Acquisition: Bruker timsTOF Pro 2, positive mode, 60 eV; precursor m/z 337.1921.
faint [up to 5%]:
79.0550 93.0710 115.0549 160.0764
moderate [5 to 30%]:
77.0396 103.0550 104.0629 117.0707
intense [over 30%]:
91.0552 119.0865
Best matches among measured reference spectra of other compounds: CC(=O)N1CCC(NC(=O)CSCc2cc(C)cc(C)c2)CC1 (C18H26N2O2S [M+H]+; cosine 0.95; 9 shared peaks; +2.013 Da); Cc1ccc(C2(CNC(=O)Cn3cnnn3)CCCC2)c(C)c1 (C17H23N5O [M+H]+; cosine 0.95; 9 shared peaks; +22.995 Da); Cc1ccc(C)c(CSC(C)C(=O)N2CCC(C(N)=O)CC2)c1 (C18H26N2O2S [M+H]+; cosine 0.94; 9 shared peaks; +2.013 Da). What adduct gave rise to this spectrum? [M+H]+. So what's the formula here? C21H24N2O2. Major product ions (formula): 119.0865 C9H11+, 117.0707 C9H9+, 115.0549 C9H7+, 104.0629 C8H8+, 103.0550 C8H7+, 93.0710 C7H9+, 91.0552 C7H7+, 77.0396 C6H5+. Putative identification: 3-cyclopropaneamido-N-[(2,6-dimethylphenyl)methyl]-N-methylbenzamide. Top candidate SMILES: Cc1cccc(C)c1CN(C)C(=O)c1cccc(NC(=O)C2CC2)c1.
